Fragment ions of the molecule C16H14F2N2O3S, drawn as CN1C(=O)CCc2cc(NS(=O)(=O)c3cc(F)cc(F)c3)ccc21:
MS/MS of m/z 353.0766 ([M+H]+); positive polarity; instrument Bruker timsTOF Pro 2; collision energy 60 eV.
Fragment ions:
Intense [> 30 %]: 133.076 [C8H9N2+]; 161.071 [C9H9N2O+]. Moderate [5–30 %]: 106.065 [C7H8N+]; 148.076 [C9H10NO+]; 149.084 [C9H11NO+]; 176.095 [C10H12N2O+]. Faint [≤ 5 %]: 116.049 [C8H6N+]; 121.089 [C8H11N+]; 132.068 [C8H8N2+]; 147.092 [C9H11N2+]; 175.087 [C10H11N2O+].
CCS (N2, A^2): 182.8
